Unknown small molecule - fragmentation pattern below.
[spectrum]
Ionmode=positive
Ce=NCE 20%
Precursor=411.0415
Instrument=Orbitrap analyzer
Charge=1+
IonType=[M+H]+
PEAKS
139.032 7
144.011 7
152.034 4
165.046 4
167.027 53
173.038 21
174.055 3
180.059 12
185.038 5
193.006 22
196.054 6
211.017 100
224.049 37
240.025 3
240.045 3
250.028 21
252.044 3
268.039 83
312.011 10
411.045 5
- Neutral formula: C15H14N4O6S2
- Contained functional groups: carboxylic acid, amide, lactam, aniline nitrogen, thioether, thiazole
- Please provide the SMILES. Nc1nc(C(=CCC(=O)O)C(=O)NC2C(=O)N3C(C(=O)O)=CCSC23)cs1
- Putative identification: ceftibuten
